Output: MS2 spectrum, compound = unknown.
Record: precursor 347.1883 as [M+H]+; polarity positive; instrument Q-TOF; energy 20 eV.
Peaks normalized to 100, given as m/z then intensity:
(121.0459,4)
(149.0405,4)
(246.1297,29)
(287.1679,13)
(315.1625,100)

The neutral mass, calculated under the [M+H]+ assumption, is 347.1883 - 1.0073 = 346.1810 Da.
Mass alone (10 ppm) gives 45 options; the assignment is C18H23FN4O2, error +1.5 ppm, RDBE 9.
Assigned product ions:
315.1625 C17H20FN4O+, loss of methanol (CH4O)
287.1679 C16H20FN4+, loss of C2H4O2
246.1297 C15H17FNO+, loss of C3H7N3O
149.0405 C9H6FO+, loss of C9H18N4O
121.0459 C8H6F+, loss of C10H18N4O2
Substructures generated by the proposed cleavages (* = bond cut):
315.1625 *C(C)(C(=O)N1CCCC(Cn2cncn2)C1)c1ccccc1F
246.1297 *CC1CCCN(C(=O)C(*)(C)c2ccccc2F)C1
149.0405 *C(=O)C(*)(C)c1ccccc1F
121.0459 *C(*)(C)c1ccccc1F
The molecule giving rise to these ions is COC(C)(C(=O)N1CCCC(Cn2cncn2)C1)c1ccccc1F (C18H23FN4O2).
